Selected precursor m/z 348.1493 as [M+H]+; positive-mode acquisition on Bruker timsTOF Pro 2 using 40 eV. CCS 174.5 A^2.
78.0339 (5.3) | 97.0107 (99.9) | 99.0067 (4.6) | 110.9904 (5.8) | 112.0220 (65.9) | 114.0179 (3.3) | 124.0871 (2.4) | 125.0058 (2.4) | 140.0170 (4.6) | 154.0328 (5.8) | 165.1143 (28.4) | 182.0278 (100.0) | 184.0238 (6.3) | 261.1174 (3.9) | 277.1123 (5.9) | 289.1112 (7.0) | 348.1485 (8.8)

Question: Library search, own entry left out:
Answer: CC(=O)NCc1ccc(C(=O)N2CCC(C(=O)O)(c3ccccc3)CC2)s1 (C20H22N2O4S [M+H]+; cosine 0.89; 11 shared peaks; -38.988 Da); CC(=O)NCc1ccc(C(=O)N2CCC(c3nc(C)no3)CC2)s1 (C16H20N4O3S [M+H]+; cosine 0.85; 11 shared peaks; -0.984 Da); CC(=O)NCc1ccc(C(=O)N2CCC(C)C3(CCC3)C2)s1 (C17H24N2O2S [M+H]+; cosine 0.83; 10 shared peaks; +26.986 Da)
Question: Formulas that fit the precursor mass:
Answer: C16H27ClNO3P (+0.9 ppm), C10H20F3N5O5 (+1.1 ppm), C16H21N5O2S (+1.2 ppm), C19H23FNO2P (-8.7 ppm), C16H26FNO2S2 (+9.0 ppm); 63 CHNOPSFCl formulas within 10 ppm
Question: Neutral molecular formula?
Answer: C16H21N5O2S
Question: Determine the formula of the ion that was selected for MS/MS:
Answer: C16H22N5O2S+
Question: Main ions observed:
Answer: 289.1112 C14H17N4OS+, 182.0278 C8H8NO2S+, 165.1143 C8H13N4+, 112.0220 C5H6NS+, 97.0107 C5H5S+
Question: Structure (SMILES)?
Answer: CC(=O)NCc1ccc(C(=O)N2CCn3c(nnc3C(C)C)C2)s1
